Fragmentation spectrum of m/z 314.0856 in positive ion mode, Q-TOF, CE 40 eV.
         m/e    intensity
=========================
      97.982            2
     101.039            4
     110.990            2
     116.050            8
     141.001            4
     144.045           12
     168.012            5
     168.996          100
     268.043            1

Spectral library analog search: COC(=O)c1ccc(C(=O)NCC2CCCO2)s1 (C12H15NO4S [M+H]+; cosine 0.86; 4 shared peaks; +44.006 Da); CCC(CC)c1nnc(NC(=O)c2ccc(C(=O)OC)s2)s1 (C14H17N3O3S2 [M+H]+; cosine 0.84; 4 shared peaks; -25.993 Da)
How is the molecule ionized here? [M+H]+
Possible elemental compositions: C14H16FNO4S (-0.3 ppm), C13H14F2N3O2P (-2.7 ppm), C17H15NO3S (+3.4 ppm), C14H13F2NO5 (+6.9 ppm); 48 CHNOPSFCl formulas within 10 ppm
Give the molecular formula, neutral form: C17H15NO3S
Annotated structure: C#Cc1cccc(N(CC)C(=O)c2ccc(C(=O)OC)s2)c1
